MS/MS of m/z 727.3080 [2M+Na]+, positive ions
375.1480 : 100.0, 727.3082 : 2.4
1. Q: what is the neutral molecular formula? C21H21FN2O2
2. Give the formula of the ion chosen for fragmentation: C42H42F2N4NaO4+
3. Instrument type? Bruker timsTOF Pro 2
4. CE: stepped 20/40/60 eV
5. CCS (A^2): 262.5
